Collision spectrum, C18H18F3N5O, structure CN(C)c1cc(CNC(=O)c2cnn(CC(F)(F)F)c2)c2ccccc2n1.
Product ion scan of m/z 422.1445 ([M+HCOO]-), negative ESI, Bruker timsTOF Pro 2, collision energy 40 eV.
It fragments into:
+++ above 30% of base peak: m/z 109.0212 [C5H2FN2-], 129.0268 [C5H3F2N2-], 149.0336 [C5H4F3N2-]
++ 5-30%: m/z 171.0922 [C11H11N2-], 226.0976 [C13H12N3O-], 89.0154, 376.1379 [C18H17F3N5O-], 171.0963
+ below 5%: m/z 336.1247 [C18H15FN5O-], 277.1047, 277.1112, 336.1333, 315.1163
